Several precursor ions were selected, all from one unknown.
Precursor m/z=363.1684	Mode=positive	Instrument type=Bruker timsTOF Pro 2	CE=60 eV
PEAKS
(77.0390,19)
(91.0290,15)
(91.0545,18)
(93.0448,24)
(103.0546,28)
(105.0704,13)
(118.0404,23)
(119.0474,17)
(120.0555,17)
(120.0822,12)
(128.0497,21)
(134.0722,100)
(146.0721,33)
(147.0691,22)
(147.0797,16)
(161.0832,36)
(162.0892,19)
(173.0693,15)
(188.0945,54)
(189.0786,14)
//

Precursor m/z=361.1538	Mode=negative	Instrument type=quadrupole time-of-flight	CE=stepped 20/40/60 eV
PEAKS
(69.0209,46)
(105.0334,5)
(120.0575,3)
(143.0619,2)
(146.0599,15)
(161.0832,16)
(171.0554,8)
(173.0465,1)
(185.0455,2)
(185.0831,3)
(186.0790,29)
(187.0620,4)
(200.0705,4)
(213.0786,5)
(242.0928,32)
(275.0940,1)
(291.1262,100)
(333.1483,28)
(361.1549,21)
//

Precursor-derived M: 362.1611 from 363.1684 as [M+H]+; 362.1611 from 361.1538 as [M-H]-.
Q: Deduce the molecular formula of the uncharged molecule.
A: C18H18N8O
Q: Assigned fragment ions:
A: from the [M+H]+ precursor, 188.0945 C9H10N5+; 161.0832 C8H9N4+; 146.0721 C8H8N3+; 134.0722 C7H8N3+; 103.0546 C8H7+
Q: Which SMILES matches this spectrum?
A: Cc1nn(C)c2ncc(NC(=O)C(Cc3ccccc3)n3cnnn3)cc12
Q: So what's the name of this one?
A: N-{1,3-dimethyl-1H-pyrazolo[3,4-b]pyridin-5-yl}-3-phenyl-2-(1H-1,2,3,4-tetrazol-1-yl)propanamide
